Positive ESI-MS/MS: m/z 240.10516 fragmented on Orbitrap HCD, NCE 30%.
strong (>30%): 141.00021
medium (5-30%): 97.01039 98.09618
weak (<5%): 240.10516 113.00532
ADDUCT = [M+H]+
CANDIDATE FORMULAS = C12H17NO2S (-0.5 ppm), C10H11F2N5 (-1.5 ppm), C7H18ClN5S (+3.1 ppm), C9H15F2NO4 (+4.1 ppm)
FORMULA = C12H17NO2S
SMILES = CC1CCCN(Cc2ccc(C(=O)O)s2)C1
